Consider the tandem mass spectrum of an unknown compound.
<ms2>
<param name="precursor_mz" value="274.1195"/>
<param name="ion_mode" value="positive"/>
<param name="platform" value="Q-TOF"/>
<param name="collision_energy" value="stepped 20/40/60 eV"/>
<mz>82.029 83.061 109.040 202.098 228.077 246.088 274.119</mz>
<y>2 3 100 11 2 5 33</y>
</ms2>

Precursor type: [M+H]+
Give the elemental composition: C14H15N3O3
Structure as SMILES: CCOC(=O)c1ccc(NC(=O)c2cnn(C)c2)cc1
